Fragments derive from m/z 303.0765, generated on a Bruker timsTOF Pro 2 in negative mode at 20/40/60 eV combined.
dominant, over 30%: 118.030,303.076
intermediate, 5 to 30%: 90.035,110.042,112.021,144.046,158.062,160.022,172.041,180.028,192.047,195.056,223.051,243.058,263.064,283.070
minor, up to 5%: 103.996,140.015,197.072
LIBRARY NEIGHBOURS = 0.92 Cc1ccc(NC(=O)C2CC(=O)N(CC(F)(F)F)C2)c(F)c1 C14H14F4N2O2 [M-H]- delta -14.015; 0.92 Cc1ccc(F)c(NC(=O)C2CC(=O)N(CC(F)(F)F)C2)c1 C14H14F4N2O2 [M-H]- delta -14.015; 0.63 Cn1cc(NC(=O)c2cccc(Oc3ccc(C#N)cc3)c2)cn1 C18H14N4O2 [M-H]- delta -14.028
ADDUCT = [M-H]-
CANDIDATE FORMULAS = C13H12F4N2O2 (+0.9 ppm), C11H22Cl2O5 (-2.1 ppm), C10H13FN4O6 (+6.1 ppm), C19H10F2N2 (+8.5 ppm); 61 CHNOPSFCl formulas within 10 ppm
FORMULA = C13H12F4N2O2
PRECURSOR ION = C13H11F4N2O2-
SMILES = C(F)(F)(F)CN1CC(C(=O)Nc2ccccc2F)CC1=O
